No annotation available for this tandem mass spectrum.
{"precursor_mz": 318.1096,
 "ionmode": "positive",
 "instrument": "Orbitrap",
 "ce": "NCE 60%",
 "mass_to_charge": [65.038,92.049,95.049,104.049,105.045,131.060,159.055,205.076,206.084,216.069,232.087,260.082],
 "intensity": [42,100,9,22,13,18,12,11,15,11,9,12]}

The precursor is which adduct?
[M+H]+
Identify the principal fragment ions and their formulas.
105.045 C6H5N2+
Any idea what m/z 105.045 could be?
C6H5N2+
Which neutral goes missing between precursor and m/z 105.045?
C10H7N5O
Predicted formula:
C16H11N7O
Propose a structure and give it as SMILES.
O=c1c2cnn(-c3ccccc3)c2nnn1N=Cc1cccnc1
